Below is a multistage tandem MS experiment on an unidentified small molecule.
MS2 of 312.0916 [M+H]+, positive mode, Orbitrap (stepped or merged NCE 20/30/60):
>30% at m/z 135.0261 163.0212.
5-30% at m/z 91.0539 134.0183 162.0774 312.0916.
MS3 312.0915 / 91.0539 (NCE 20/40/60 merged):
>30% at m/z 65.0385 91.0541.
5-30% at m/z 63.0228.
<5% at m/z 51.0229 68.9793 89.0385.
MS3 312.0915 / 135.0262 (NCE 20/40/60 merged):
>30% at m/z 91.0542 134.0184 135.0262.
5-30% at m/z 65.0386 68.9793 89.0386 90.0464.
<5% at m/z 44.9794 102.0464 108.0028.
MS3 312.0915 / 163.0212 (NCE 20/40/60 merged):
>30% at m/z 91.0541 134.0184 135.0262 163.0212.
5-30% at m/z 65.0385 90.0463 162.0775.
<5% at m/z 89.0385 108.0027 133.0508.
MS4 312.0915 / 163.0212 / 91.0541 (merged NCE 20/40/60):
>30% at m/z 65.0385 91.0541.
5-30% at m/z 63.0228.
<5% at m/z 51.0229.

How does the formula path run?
C15H14N5OS+, minus C7H7N5O gives C8H7S+
C15H14N5OS+, minus C6H7N5 gives C9H7OS+
1. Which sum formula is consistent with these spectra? C15H13N5OS
2. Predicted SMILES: Cn1ncc2c(NCc3cc(-c4ccoc4)cs3)ncnc21
